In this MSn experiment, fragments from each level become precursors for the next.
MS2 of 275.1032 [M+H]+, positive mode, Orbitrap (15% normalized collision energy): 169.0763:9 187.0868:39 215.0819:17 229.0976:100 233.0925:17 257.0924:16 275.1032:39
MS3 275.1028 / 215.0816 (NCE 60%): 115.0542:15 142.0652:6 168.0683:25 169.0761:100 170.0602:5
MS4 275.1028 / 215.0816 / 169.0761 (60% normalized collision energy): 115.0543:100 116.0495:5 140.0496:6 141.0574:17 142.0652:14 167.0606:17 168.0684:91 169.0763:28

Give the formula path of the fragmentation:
C14H15N2O4+, minus C2H4O2 gives C12H11N2O2+, minus CH2O2 gives C11H9N2+
Q: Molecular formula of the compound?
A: C14H14N2O4
Q: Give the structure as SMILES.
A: CC(=O)NC(Cc1c[nH]c2ccccc(=O)c12)C(=O)O
